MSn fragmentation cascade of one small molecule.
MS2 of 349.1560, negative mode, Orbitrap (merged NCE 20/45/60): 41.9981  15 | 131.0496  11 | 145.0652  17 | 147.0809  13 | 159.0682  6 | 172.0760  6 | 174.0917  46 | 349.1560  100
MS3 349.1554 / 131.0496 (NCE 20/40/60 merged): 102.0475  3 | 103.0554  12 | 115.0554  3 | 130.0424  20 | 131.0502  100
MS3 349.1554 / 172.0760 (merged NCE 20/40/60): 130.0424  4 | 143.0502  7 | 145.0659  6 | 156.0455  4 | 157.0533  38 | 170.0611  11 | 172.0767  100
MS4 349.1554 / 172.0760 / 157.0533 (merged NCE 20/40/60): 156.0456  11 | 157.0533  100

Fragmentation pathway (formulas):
C21H21N2O3-, minus C12H14N2O2 gives C9H7O-
C21H21N2O3-, minus C10H11NO2 gives C11H10NO-, minus CH3 gives C10H7NO-
{"adduct": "[M-H]-", "formula": "C21H22N2O3", "smiles": "NC(=O)c1ccccc1CCC(=O)N1Cc2ccc(O)cc2C2(CC2)C1"}
